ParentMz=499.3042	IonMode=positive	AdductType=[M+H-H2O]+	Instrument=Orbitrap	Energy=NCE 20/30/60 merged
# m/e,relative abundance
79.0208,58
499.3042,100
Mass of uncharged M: 516.3087. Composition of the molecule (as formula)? C30H44O7.
